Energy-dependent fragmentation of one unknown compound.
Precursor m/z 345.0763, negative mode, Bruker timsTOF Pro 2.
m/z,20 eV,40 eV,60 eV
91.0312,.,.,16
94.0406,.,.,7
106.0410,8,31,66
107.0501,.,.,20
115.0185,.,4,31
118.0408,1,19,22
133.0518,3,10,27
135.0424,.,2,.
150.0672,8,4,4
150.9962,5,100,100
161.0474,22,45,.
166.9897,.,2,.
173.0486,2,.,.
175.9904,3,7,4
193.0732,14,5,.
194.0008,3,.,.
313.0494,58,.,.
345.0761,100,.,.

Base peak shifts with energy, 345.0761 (C16H14ClN4O3-) first, then 150.9962 (C8H4ClO-) at the top of the ramp.
- What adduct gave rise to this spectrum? [M-H]-
- Label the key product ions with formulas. 313.0494 C15H10ClN4O2-, 193.0732 C8H9N4O2-, 161.0474 C7H5N4O-, 150.9962 C8H4ClO-, 133.0518 C6H5N4-, 118.0408 C6H4N3-, 115.0185 C8H3O-, 106.0410 C5H4N3-
- Formula: C16H15ClN4O3
- SMILES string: c12cc(Cl)ccc1oc(C(=O)N1CC(OC)CC1c1ncn[nH]1)c2
